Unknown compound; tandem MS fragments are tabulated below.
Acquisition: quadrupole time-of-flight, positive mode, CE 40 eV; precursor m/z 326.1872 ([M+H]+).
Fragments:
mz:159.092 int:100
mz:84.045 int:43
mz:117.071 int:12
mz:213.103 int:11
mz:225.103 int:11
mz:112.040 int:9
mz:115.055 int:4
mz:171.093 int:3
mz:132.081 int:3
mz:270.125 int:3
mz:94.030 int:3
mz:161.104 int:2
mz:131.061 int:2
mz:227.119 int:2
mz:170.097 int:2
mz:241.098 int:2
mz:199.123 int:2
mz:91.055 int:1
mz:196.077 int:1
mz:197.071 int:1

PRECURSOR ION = C19H24N3O2+
FORMULA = C19H23N3O2
RDBE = 10
GROUPS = lactam; benzene ring
SMILES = C1CCc2ccc(-c3noc(C4CC(=O)N(C(C)(C)C)C4)n3)cc21
NAME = 1-tert-butyl-4-[3-(2,3-dihydro-1H-inden-5-yl)-1,2,4-oxadiazol-5-yl]pyrrolidin-2-one
